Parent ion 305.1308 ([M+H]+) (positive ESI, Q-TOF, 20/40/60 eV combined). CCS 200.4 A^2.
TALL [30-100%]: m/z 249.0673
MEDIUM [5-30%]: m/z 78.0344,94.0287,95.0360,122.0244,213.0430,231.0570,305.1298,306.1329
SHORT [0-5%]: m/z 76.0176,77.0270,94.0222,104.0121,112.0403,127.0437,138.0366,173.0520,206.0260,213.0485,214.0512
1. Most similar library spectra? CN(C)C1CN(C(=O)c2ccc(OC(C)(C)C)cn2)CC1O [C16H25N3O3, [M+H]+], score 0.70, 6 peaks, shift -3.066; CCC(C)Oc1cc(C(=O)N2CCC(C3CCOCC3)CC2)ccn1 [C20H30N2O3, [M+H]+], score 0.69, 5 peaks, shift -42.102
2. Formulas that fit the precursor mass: C11H21ClN6S (-0.6 ppm), C8H19ClF2N6O2 (+3.0 ppm), C16H17FN2O3 (+4.0 ppm); 44 CHNOPSFCl formulas within 10 ppm
3. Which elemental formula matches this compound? C16H17FN2O3
4. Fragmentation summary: 249.0673 C12H10FN2O3+; 231.0570 C12H8FN2O2+; 214.0512 C12H8NO3+; 127.0437 C6H6FNO+; 95.0360 C5H5NO+; 94.0287 C5H4NO+
5. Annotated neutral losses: C4H8 (butene) to 249.0673
6. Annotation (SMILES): O(c1cc(F)ccc1NC(=O)c1cc[nH]c(=O)c1)C(C)(C)C
